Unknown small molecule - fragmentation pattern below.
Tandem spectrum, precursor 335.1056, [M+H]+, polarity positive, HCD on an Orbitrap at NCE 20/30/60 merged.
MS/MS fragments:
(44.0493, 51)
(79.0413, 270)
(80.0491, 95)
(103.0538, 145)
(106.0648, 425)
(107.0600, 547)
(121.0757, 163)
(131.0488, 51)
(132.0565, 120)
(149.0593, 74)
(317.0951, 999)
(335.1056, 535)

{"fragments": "317.0951 C16H17N2O3S+, 132.0565 C9H8O+, 121.0757 C7H9N2+, 107.0600 C6H7N2+, 106.0648 C7H8N+, 103.0538 C8H7+, 80.0491 C5H6N+, 79.0413 C5H5N+", "formula": "C16H18N2O4S", "groups": "carboxylic acid, sulfonamide, benzene ring, pyridine", "smiles": "CCc1ccc(S(=O)(=O)NC(C)c2cccnc2)cc1C(=O)O"}
